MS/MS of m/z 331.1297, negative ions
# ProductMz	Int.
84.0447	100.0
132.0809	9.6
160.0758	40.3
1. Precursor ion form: [M-H]-
2. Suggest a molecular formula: C17H20N2O5
3. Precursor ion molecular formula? C17H19N2O5-
4. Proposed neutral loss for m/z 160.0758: C7H9NO4
5. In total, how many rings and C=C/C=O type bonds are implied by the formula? 9
6. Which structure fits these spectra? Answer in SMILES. O=C(O)CC1CN(C(=O)c2cccc(N3CCCC3=O)c2)CCO1
7. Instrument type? Bruker timsTOF Pro 2
8. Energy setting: 60 eV
9. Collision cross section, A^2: 187.0
